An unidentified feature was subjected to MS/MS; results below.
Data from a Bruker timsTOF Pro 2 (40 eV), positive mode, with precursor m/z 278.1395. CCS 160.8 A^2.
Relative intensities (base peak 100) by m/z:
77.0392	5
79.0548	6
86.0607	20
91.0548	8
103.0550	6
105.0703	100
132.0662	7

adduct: [M+H]+
formula: C15H19NO4
smiles: CC(CC(=O)N1CCOC(C(=O)O)C1)c1ccccc1
name: 4-(3-phenylbutanoyl)morpholine-2-carboxylic acid
